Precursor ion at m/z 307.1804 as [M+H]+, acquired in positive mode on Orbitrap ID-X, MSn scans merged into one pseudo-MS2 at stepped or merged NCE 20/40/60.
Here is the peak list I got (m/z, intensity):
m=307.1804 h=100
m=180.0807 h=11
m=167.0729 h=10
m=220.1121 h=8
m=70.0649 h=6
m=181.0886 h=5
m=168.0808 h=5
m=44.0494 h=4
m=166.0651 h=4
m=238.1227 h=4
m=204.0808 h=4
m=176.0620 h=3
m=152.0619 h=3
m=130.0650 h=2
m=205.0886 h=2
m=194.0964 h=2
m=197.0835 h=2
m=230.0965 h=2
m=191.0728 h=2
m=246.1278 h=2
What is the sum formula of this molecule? C20H22N2O
NPClassifier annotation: Alkaloids; Tryptophan alkaloids; Corynanthe type
Give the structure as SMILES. C=CC12CN(C)C3CC14C(=Nc1ccccc14)C1CC2C3CO1
Known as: Koumine
